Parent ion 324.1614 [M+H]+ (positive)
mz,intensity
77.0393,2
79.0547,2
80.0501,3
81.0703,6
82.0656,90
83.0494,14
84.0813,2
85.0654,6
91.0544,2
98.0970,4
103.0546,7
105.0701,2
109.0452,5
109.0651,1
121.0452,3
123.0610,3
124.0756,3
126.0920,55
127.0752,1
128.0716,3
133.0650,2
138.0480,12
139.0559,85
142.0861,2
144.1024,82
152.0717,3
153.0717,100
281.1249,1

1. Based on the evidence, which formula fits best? C17H22FNO4
2. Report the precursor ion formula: C17H23FNO4+
3. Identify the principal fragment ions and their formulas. 153.0717 C9H10FO+, 139.0559 C8H8FO+, 82.0656 C5H8N+
4. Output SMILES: COc1cccc(CCC(=O)N2CCC(CC(=O)O)CC2)c1F
5. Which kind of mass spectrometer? Bruker timsTOF Pro 2
6. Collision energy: 40 eV
7. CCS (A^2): 175.1
